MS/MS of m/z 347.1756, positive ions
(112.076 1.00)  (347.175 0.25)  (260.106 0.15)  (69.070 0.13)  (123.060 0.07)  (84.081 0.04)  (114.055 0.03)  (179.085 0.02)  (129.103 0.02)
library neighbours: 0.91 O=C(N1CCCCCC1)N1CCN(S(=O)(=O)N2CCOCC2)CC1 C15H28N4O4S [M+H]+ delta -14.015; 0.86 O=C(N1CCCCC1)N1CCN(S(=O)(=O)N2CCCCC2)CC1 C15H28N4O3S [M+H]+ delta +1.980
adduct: [M+H]+
neutral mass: 346.1675
formula: C14H26N4O4S
fragments: 260.106 C10H18N3O3S+, 123.060 C3H11N2OS+, 112.076 C6H10NO+, 84.081 C5H10N+, 69.070 C5H9+
diagnostic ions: 84.081 = tetrahydropyridinium (piperidine type)
smiles: O=C(N1CCCCC1)N1CCN(S(=O)(=O)N2CCOCC2)CC1
instrument: Bruker timsTOF Pro 2
collision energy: 20/40/60 eV combined
ccs: 176.1
